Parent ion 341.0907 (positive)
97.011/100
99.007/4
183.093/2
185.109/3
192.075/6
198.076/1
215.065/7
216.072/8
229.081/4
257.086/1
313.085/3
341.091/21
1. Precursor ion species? [M+H]+
2. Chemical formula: C14H17FN4OS2
3. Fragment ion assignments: 215.065 C9H12FN2OS+, 97.011 C5H5S+
4. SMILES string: CN(CC1CC(F)CN1Cc1cccs1)C(=O)c1cnns1
5. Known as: N-{[(2S,4S)-4-fluoro-1-[(thiophen-2-yl)methyl]pyrrolidin-2-yl]methyl}-N-methyl-1,2,3-thiadiazole-5-carboxamide
6. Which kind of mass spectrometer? Bruker timsTOF Pro 2
7. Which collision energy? 20 eV
8. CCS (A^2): 172.5
